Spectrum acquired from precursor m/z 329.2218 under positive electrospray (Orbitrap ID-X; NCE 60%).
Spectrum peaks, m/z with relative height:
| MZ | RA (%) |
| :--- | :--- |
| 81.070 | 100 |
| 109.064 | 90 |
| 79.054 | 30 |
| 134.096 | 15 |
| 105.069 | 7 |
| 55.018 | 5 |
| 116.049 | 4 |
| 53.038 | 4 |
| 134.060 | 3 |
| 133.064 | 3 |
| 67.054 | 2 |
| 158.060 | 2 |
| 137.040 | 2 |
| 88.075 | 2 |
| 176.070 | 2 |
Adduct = [M+H]+
Neutral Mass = 328.2151
Formula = C20H28N2O2
Fragments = 134.096 C9H12N+; 116.049 C8H6N+; 109.064 C7H9O+; 105.069 C8H9+; 81.070 C6H9+; 79.054 C6H7+; 55.018 C3H3O+; 53.038 C4H5+
Smiles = Cc1cccc(C(CNC(=O)C2C3CCCC32)N2CCOCC2)c1
